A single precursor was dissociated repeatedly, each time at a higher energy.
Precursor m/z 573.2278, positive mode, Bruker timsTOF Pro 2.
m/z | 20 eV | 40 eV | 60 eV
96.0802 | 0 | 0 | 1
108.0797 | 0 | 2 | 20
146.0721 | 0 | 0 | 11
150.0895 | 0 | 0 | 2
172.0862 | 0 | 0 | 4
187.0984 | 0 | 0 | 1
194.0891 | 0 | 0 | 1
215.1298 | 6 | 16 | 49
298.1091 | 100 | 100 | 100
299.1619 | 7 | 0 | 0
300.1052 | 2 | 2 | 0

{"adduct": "[2M+Na]+", "fragments": "298.1091 C12H21NNaO4S+, 108.0797 C7H10N+", "formula": "C12H21NO4S", "smiles": "O=C(CS(=O)(=O)C1CCOCC1)N1CCCCC1", "name": "2-(oxane-4-sulfonyl)-1-(piperidin-1-yl)ethan-1-one"}
